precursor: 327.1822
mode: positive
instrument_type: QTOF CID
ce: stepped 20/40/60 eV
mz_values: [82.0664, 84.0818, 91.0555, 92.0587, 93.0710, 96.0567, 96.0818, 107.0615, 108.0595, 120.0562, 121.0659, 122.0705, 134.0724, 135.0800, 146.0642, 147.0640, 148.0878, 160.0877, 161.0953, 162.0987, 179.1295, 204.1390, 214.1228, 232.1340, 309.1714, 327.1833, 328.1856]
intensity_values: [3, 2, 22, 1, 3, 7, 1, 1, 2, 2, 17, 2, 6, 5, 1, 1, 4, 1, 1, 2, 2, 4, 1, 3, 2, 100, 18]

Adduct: [M+H]+
Precursor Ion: C18H23N4O2+
Fragments: 148.0878 C8H10N3+, 134.0724 C7H8N3+, 121.0659 C8H9O+, 96.0567 C4H6N3+, 91.0555 C7H7+
Formula: C18H22N4O2
Rdbe: 10
Groups: amide; aniline nitrogen; benzene ring; piperidine
Smiles: Cc1ccccc1OCC(=O)N1CCC(Nc2cccnn2)CC1
